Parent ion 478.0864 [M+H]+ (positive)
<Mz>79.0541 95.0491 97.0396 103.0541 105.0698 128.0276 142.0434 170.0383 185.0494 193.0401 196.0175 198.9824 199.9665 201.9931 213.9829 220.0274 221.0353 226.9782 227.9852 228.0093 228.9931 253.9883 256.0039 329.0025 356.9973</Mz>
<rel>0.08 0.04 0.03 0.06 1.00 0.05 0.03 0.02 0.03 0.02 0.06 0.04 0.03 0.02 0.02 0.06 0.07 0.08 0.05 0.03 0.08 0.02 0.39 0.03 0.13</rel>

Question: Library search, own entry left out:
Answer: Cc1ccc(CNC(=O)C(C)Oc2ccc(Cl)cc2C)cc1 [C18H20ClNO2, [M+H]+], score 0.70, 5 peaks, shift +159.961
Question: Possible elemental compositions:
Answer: C21H21Cl2N5O2S (-0.4 ppm), C13H20F4N7O2PS2 (-0.5 ppm), C15H21ClF4N5O2PS (+2.7 ppm), C12H19F3N7O6PS (-3.4 ppm), C16H20F4NO9P (-4.3 ppm); 209 CHNOPSFCl formulas within 5 ppm
Question: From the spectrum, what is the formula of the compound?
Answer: C21H21Cl2N5O2S
Question: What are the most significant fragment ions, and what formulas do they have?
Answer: 356.9973 C13H11Cl2N4O2S+; 329.0025 C12H11Cl2N4OS+; 199.9665 C8H4Cl2NO+; 196.0175 C7H6N3O2S+; 128.0276 C4H6N3S+; 105.0698 C8H9+; 103.0541 C8H7+; 79.0541 C6H7+
Question: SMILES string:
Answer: O=C(CSc1nnc(CC(=O)Nc2ccc(Cl)c(Cl)c2)n1C)NC(C)c1ccccc1
Question: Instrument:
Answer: Orbitrap ID-X
Question: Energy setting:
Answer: NCE 60%
